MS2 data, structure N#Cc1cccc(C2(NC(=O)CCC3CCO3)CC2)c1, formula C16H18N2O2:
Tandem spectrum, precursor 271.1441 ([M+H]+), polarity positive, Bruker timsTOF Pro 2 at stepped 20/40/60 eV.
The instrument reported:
above 30% of base peak | 115.0548	159.0922
5-30% | 116.0511	140.0501	142.0656	241.1342	253.1340	271.1451
below 5% | 67.0552	89.0395	144.0687	185.0719
